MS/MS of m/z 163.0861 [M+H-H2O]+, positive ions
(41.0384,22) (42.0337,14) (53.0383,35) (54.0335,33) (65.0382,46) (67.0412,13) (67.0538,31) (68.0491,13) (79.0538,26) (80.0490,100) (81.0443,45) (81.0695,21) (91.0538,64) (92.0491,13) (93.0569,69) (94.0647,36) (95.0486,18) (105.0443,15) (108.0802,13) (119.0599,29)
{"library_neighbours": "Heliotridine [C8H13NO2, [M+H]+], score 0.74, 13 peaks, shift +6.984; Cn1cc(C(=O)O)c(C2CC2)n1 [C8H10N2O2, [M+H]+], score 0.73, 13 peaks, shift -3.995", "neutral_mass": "180.0899", "candidate_formulas": "C4H13ClN6 (+2.0 ppm), C9H12N2O2 (-2.7 ppm)", "formula": "C9H12N2O2", "rdbe": "5", "smiles": "O=C(O)c1n[nH]c2c1CCCCC2", "instrument": "Orbitrap ID-X", "collision_energy": "NCE 60"}
